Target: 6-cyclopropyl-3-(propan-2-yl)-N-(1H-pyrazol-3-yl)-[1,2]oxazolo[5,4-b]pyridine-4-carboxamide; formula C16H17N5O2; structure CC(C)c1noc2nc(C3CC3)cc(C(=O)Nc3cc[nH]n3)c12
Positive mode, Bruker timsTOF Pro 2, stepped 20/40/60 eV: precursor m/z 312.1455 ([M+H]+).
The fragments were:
>30%:
187.0510,270.0992
5-30%:
89.0391,104.0500,116.0500,131.0610,132.0470,204.0774
